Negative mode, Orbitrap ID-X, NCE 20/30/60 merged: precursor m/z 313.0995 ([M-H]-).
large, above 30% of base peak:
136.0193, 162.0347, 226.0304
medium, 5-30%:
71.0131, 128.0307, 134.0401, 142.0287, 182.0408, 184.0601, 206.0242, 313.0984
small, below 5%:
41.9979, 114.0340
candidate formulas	C9H17ClF2N6O2 (-0.6 ppm), C18H19O3P (-1.3 ppm), C9H19FN4O5S (+2.4 ppm), C14H16F2N2O4 (-3.3 ppm), C12H19ClN6S (-4.0 ppm); 28 CHNOPSFCl formulas within 5 ppm
formula	C14H16F2N2O4
smiles	O=C(CC(C(=O)O)N1CCOCC1)Nc1ccc(F)cc1F
name	4-((2,4-difluorophenyl)amino)-2-morpholino-4-oxobutanoic acid
